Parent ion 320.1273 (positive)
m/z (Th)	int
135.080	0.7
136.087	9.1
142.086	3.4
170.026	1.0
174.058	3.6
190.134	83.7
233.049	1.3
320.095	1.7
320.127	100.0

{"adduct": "[M+H]+", "neutral_mass": "319.1200", "candidate_formulas": "C15H18ClN5O (+0.1 ppm), C7H20Cl2FN9 (-0.8 ppm), C20H17NO3 (-2.6 ppm); 25 CHNOPSFCl formulas within 5 ppm", "formula": "C15H18ClN5O", "fragments": "190.134 C11H16N3+; 136.087 C7H10N3+", "groups": "piperidine; pyrimidine; aryl chloride", "smiles": "n1c(C)cc(N2CCC(Oc3ncc(Cl)cn3)CC2)nc1C", "instrument": "Orbitrap ID-X", "collision_energy": "NCE 20%"}
